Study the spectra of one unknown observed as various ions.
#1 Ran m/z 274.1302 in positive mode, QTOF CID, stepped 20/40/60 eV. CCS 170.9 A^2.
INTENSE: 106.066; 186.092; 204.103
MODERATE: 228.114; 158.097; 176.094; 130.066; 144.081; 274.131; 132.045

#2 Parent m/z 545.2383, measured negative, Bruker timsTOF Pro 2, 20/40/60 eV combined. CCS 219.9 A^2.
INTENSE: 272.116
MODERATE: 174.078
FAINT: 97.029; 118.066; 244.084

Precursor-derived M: 273.1229 from 274.1302 as [M+H]+; 273.1228 from 545.2383 as [2M-H]-.
Q: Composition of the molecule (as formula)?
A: C13H15N5O2
Q: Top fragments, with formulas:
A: from the [2M-H]- precursor, 272.116 C13H14N5O2-; 174.078 C8H8N5-
Q: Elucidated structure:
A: O=C(Nc1ccc(Cc2nnn[nH]2)cc1)C1(O)CCC1
